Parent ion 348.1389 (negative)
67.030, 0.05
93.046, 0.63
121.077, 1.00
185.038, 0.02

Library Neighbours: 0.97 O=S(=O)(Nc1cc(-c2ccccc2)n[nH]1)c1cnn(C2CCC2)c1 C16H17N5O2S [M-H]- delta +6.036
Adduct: [M-H]-
Candidate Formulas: C17H23N3O3S (+0.5 ppm), C17H20F5NO (-0.9 ppm), C20H19F4N (+2.3 ppm), C12H24ClN7OS (+2.9 ppm), C10H24FN3O9 (-10.0 ppm); 60 CHNOPSFCl formulas within 10 ppm
Formula: C17H23N3O3S
Fragments: 121.077 C7H9N2-; 93.046 C5H5N2-; 67.030 C3H3N2-
Groups: phenol; aniline nitrogen; sulfonamide; benzene ring; pyrazole
Smiles: CC(C)(C)c1cccc(NS(=O)(=O)c2cnn(C3CCC3)c2)c1O
Name: N-(3-tert-butyl-2-hydroxyphenyl)-1-cyclobutyl-1H-pyrazole-4-sulfonamide
Instrument: Bruker timsTOF Pro 2
Collision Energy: 60 eV
Ccs: 184.1
